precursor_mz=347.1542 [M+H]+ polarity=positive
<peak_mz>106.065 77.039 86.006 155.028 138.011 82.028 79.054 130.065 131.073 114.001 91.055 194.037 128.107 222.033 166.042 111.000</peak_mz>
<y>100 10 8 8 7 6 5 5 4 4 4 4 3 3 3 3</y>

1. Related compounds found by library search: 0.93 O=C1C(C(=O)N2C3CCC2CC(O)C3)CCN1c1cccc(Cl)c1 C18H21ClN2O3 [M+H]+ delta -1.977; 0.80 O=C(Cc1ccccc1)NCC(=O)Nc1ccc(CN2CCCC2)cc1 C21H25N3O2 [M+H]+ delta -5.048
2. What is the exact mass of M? 346.1463
3. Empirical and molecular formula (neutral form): C17H22N4O2S
4. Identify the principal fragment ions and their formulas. 155.028 C6H7N2OS+; 138.011 C5H4N3S+; 131.073 C9H9N+; 130.065 C9H8N+; 106.065 C7H8N+; 91.055 C7H7+; 79.054 C6H7+; 77.039 C6H5+
5. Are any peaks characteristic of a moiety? 91.055 = benzyl/tropylium, 77.039 = phenyl
6. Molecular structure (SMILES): c1(C)nsc(NC)c1C(=O)NCc1ccc(NC(=O)CCC)cc1
7. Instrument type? Bruker timsTOF Pro 2
8. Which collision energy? 60 eV
9. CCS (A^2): 186.5
